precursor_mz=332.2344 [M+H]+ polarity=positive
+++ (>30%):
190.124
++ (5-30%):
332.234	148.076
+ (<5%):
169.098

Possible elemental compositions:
C19H29N3O2 (+3.5 ppm), C16H30F5N (-8.2 ppm), C24H29N (-8.7 ppm); 13 CHNOPSFCl formulas within 10 ppm
Which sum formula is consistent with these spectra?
C19H29N3O2
Which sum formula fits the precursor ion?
C19H30N3O2+
Structure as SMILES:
CCN(c1ccc(C(=O)NC(C)CN2CCCC2=O)cc1)C(C)C
Instrument:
Bruker timsTOF Pro 2
Energy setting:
20 eV
